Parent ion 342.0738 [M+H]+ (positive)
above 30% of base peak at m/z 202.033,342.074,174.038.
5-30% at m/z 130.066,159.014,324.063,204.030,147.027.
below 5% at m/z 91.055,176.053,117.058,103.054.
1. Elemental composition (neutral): C17H15N3OS2
2. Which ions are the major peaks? 324.063 C17H14N3S2+, 202.033 C11H8NOS+, 176.053 C10H10NS+, 174.038 C10H8NS+, 159.014 C9H5NS+, 91.055 C7H7+
3. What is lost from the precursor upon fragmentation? H2O (water) to 324.063
4. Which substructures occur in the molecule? amide, benzene ring, thiazole
5. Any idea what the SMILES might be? Cc1ccc(-c2nc(C(=O)Nc3nc4c(s3)CCC4)cs2)cc1
6. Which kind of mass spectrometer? Bruker timsTOF Pro 2
7. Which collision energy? stepped 20/40/60 eV
8. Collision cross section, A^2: 184.4
